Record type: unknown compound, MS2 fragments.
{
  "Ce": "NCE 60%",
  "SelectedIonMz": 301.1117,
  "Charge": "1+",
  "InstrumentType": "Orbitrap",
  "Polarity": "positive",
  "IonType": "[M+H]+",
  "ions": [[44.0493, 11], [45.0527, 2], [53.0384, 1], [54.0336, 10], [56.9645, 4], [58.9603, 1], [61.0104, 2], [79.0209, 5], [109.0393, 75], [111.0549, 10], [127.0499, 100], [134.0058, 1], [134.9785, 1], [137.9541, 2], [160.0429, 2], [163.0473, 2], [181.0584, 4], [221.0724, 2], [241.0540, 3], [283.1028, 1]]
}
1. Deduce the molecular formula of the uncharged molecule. C15H16N4OS
2. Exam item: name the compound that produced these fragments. N-(3-cyano-6-methyl-4,5,6,7-tetrahydro-1-benzothiophen-2-yl)-1-methyl-1H-pyrazole-3-carboxamide
3. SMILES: CC1CCc2c(sc(NC(=O)c3ccn(C)n3)c2C#N)C1
